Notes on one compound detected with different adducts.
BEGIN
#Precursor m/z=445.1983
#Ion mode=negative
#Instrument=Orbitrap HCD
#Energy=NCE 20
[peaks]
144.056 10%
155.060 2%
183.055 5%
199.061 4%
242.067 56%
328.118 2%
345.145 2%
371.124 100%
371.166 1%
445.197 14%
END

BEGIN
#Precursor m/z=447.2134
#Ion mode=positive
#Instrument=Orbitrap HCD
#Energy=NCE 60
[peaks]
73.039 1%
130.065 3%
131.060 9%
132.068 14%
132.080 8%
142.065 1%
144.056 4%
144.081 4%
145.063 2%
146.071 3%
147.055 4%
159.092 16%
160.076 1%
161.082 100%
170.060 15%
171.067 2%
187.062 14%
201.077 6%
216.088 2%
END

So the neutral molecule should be 446.2056 from 445.1983 as [M-H]-, 446.2061 from 447.2134 as [M+H]+.
Question: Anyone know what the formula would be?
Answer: C24H26N6O3
Question: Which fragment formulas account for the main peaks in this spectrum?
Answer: from the [M-H]- precursor, 371.124 C20H15N6O2-, 242.067 C11H8N5O2-, 199.061 C10H7N4O-, 144.056 C8H6N3-
Question: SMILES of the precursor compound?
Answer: CC(C)(C)OC(=O)NC(Cc1c[nH]c2ccccc12)C(=O)NNc1ncnc2ccccc12
